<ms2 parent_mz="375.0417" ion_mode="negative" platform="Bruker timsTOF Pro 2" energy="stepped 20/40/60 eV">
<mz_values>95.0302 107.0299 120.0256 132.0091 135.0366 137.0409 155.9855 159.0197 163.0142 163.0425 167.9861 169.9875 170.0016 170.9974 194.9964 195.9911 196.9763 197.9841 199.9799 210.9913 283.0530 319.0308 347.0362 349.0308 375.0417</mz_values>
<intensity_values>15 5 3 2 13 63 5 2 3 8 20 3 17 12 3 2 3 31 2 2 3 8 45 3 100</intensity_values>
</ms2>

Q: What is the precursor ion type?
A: [M-H]-
Q: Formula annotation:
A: C15H10ClFN6O3
Q: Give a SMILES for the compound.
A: O=C(Cn1nnc(-c2ccc(F)cc2)n1)Nc1ccc([N+](=O)[O-])cc1Cl
